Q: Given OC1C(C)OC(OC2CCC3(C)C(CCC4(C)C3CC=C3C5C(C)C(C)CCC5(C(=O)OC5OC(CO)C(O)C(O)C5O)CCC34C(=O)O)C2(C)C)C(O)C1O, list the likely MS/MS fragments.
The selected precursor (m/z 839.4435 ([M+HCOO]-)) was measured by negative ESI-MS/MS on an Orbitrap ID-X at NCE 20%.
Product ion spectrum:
strong (>30%): 587.393 101.024 89.024 179.055 119.034
medium (5-30%): 260.052 113.024 161.045 59.013 71.013 143.034 261.055
